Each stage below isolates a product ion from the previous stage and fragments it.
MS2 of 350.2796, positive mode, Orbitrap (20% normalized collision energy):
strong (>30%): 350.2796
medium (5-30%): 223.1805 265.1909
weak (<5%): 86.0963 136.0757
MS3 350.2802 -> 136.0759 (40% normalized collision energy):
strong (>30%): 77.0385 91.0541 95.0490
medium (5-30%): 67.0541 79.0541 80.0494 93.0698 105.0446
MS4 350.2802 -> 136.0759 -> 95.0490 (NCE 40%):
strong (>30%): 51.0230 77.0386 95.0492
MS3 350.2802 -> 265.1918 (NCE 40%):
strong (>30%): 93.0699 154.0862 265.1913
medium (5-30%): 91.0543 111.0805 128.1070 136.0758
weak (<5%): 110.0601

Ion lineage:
C20H36N3O2+ -(C12H26N2O)-> C8H10NO+ -(C2H3N)-> C6H7O+
C20H36N3O2+ -(C5H11N)-> C15H25N2O2+
{"adduct": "[M+H]+", "formula": "C20H35N3O2", "smiles": "O=C(NCC1(N2CCCCC2)CCCCC1)N1C2CCC1CC(O)C2"}
